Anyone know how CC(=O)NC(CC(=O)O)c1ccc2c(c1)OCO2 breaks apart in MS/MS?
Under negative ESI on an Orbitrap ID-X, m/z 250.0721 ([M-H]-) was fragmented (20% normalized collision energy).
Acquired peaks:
41.9981 (80, CNO-), 58.0293 (999, C2H4NO-), 59.0133 (46, C2H3O2-), 208.0607 (493, C10H10NO4-), 250.0713 (803, C12H12NO5-)
